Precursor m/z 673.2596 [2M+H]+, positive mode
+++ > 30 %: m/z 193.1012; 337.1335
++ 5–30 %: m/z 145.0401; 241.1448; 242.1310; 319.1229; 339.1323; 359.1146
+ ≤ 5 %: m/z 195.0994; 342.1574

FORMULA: C15H20N4O3S
PRECURSOR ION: C30H41N8O6S2+
FRAGMENTS: 241.1448 C14H17N4+, 145.0401 C8H5N2O+
GROUPS: amide; sulfonamide; benzene ring; piperidine; pyrazole
SMILES: N(CC1CCCCN1C(=O)c1n[nH]c2ccccc12)S(C)(=O)=O
INSTRUMENT: Bruker timsTOF Pro 2
COLLISION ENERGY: 20/40/60 eV combined
CCS: 237.3
